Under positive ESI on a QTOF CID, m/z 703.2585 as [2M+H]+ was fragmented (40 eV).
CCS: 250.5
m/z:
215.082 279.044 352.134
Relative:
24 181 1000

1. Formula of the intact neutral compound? C16H21N3O4S
2. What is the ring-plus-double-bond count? 8
3. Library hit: 6-(diethylsulfamoyl)-N-ethyl-2-hydroxyquinoline-4-carboxamide
4. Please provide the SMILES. CCNC(=O)c1cc(O)nc2ccc(S(=O)(=O)N(CC)CC)cc12
